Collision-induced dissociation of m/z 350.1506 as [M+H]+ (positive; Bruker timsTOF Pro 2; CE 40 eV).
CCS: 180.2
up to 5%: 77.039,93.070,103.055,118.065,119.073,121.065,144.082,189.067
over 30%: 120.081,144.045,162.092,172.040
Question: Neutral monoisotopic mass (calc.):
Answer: 349.1426
Question: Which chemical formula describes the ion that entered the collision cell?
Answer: C20H20N3O3+
Question: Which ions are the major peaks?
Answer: 172.040 C10H6NO2+, 162.092 C10H12NO+, 144.045 C9H6NO+, 120.081 C8H10N+, 103.055 C8H7+
Question: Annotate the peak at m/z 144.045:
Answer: C9H6NO+
Question: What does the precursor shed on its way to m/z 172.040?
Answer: C10H14N2O
Question: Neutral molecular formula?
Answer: C20H19N3O3
Question: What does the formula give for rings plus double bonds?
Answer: 13
Question: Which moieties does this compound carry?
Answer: amide; benzene ring; pyridine
Question: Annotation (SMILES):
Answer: CC(=O)Nc1cccc(C(C)NC(=O)c2cc3ccccc3c(=O)[nH]2)c1
